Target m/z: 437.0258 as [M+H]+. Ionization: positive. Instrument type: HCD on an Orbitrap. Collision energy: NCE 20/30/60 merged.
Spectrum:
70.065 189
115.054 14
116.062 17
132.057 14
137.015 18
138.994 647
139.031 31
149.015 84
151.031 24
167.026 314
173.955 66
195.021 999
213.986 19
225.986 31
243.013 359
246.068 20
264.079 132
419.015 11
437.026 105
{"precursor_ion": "C19H19BrClN2O3+", "diagnostic_ions": "70.065 = pyrrolinium (proline/pyrrolidine immonium)", "formula": "C19H18BrClN2O3", "rdbe": "11", "smiles": "O=C(CCC(=O)N1CCC(Oc2ccc(Br)cn2)C1)c1ccc(Cl)cc1"}
